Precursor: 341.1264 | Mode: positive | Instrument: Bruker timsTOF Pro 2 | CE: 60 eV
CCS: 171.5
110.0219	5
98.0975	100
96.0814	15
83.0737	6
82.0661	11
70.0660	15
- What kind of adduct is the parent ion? [M+H]+
- Formula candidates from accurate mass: C12H19F3N4O2S (+3.1 ppm), C17H22ClFN2S (+4.4 ppm), C17H16N4O4 (+5.8 ppm), C9H17F5N4O4 (+6.3 ppm), C11H17N8O3P (+8.8 ppm); 71 CHNOPSFCl formulas within 10 ppm
- Identify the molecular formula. C12H19F3N4O2S
- Which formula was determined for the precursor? C12H20F3N4O2S+
- Peak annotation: 98.0975 C6H12N+, 96.0814 C6H10N+, 70.0660 C4H8N+
- Functional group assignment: tertiary amine; sulfonamide; piperidine; pyrazole; trifluoromethyl
- Inferred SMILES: c1c(S(=O)(=O)N(C)C2CCN(C)CC2)cnn1CC(F)(F)F
